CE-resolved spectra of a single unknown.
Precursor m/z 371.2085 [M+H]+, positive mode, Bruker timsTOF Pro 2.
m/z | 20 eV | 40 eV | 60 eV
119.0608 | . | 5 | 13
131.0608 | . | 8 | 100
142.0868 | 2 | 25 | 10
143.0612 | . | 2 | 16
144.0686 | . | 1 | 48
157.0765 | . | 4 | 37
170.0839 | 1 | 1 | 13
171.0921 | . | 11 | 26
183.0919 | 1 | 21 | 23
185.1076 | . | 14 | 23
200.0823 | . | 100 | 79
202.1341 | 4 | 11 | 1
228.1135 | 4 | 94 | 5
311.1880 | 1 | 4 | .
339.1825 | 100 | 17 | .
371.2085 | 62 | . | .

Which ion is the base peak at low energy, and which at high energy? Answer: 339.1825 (C19H23N4O2+) and 131.0608 (C8H7N2+), respectively.
Question: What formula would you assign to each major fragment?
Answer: 339.1825 C19H23N4O2+, 228.1135 C13H14N3O+, 202.1341 C12H16N3+, 200.0823 C11H10N3O+, 185.1076 C12H13N2+, 183.0919 C12H11N2+, 171.0921 C11H11N2+, 170.0839 C11H10N2+
Question: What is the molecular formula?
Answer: C20H26N4O3
Question: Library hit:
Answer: methyl 3-(4-{1H-pyrrolo[2,3-b]pyridin-3-yl}piperidine-1-carbonyl)piperidine-1-carboxylate
Question: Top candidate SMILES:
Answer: COC(=O)N1CCCC(C(=O)N2CCC(c3c[nH]c4ncccc34)CC2)C1
